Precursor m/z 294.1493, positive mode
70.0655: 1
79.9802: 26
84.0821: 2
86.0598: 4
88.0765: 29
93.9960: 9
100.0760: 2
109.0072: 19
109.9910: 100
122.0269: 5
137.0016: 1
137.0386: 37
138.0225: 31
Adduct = [M+H]+
Formula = C11H23N3O4S
Fragments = 138.0225 C3H8NO3S+; 122.0269 C3H8NO2S+; 93.9960 CH4NO2S+; 88.0765 C4H10NO+; 86.0598 C4H8NO+; 79.9802 H2NO2S+
Smiles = CCN(CC(=O)NC(C)C)S(=O)(=O)N1CCOCC1
Instrument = Bruker timsTOF Pro 2
Collision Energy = 60 eV
